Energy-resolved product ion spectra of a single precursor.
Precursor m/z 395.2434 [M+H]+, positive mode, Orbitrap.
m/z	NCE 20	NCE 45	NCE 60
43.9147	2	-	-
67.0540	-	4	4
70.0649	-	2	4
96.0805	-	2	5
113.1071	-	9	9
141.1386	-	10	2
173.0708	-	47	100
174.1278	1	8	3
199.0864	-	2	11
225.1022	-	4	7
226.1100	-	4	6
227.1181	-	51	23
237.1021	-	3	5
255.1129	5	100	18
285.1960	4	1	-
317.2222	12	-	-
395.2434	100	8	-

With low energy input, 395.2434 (C23H31N4O2+) is the prominent product ion; with high energy input, 173.0708 (C10H9N2O+) is.
{"fragments": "255.1129 C15H15N2O2+, 227.1181 C14H15N2O+, 199.0864 C12H11N2O+, 173.0708 C10H9N2O+", "formula": "C23H30N4O2", "smiles": "O=C(C1CCN(c2ccc3cccc(O)c3n2)CC1)N1CCC(N2CCCC2)C1"}
